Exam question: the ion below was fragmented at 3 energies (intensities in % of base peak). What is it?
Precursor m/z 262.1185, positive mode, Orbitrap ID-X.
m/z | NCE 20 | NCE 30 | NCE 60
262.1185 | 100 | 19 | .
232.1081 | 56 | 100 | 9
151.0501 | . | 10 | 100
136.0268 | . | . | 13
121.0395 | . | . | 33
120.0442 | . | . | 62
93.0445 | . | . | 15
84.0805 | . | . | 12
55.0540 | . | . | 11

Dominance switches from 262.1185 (C13H16N3O3+) to 151.0501 (C7H7N2O2+) across the collision energy range.
1. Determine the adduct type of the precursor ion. [M+H]+
2. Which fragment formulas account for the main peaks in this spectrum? 232.1081 C12H14N3O2+; 151.0501 C7H7N2O2+; 136.0268 C6H4N2O2+; 121.0395 C6H5N2O+; 120.0442 C7H6NO+; 93.0445 C5H5N2+; 55.0540 C4H7+
3. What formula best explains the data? C13H15N3O3
4. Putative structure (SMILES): CCC1(c2nc(-c3ccncc3OC)no2)COC1
